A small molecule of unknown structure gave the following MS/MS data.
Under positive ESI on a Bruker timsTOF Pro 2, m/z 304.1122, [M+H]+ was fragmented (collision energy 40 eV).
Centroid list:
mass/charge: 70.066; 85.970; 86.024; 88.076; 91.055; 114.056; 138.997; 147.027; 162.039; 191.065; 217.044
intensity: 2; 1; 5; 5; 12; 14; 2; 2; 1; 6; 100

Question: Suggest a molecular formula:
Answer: C15H17N3O2S
Question: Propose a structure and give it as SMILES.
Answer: O=C(Nc1ncc(Cc2ccccc2)s1)N1CCC(O)C1
